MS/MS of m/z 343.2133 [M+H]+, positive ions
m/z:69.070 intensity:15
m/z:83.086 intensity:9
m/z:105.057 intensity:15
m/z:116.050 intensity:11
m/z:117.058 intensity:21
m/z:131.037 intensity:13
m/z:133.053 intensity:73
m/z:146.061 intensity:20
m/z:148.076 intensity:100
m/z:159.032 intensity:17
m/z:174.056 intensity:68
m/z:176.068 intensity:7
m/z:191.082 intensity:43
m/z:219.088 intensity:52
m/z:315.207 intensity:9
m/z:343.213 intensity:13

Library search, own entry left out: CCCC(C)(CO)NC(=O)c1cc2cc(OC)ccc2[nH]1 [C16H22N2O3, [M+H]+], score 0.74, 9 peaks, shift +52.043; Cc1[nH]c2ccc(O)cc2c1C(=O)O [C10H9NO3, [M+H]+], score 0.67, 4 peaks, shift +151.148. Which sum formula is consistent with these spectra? C19H26N4O2. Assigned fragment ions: 219.088 C10H11N4O2+; 133.053 C6H5N4+; 131.037 C6H3N4+; 105.057 C7H7N+; 83.086 C6H11+; 69.070 C5H9+. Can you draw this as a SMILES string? N(C(=O)c1cn(-c2ccc(OC)cc2)nn1)C1CCC(C)(C)CC1C. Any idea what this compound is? 1-(4-methoxyphenyl)-N-(2,4,4-trimethylcyclohexyl)-1H-1,2,3-triazole-4-carboxamide. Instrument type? Bruker timsTOF Pro 2. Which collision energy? 20/40/60 eV combined. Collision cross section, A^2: 193.0.
